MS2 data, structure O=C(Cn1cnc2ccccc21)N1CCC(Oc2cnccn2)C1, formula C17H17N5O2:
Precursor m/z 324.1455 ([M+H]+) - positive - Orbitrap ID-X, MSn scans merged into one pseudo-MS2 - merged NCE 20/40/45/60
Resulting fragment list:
51.0229 (12, C4H3+), 77.0384 (11, C6H5+), 82.0649 (27, C5H8N+), 95.0490 (14, C6H7O+), 104.0493 (13), 131.0602 (63, C8H7N2+), 228.1131 (60, C13H14N3O+), 324.1452 (100, C17H18N5O2+)
